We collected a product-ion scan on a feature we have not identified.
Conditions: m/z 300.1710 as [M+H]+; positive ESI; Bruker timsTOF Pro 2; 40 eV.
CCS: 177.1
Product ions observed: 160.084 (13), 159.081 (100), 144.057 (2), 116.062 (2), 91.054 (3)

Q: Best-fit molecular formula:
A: C17H21N3O2
Q: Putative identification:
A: 1-{1-[(5,6-dimethyl-1-benzofuran-2-yl)methyl]azetidin-3-yl}imidazolidin-2-one
Q: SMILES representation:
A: c1(CN2CC(N3CCNC3=O)C2)cc2cc(C)c(C)cc2o1
